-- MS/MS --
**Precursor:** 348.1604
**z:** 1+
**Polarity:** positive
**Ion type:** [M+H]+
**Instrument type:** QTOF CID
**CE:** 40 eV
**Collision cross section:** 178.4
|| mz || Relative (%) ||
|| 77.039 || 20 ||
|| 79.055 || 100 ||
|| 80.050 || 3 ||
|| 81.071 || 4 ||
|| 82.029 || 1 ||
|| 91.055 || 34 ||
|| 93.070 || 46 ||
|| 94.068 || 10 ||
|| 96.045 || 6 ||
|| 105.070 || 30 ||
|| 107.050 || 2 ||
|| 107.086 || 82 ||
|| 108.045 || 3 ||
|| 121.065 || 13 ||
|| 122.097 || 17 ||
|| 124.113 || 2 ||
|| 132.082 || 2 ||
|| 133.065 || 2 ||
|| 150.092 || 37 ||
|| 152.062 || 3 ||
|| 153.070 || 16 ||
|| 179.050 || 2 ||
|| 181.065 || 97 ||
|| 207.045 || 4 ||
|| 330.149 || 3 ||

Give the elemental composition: C22H21NO3
2D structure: c1(C(=O)N2CC3CC=CCC3C2)ccccc1-c1ccccc1C(=O)O
